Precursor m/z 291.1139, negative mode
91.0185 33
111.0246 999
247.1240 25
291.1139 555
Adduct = [M-H]-
Formula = C15H17FN2O3
Precursor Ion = C15H16FN2O3-
Fragments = 91.0185 C6H3O-
Smiles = Cc1n[nH]c(C)c1CCCOc1cc(C(=O)O)ccc1F
Name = Acoramidis
Instrument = Orbitrap ID-X
Collision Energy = NCE 20/30/60 merged
